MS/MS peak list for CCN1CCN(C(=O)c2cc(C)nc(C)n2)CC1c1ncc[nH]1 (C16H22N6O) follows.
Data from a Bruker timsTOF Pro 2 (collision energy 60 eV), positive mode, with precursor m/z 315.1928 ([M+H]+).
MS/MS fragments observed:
m/z 68.050|0.03; 69.045|0.04; 83.060|0.10; 97.077|1.00; 107.061|0.04; 111.092|0.04; 112.100|0.63.
Collision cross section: 173.7
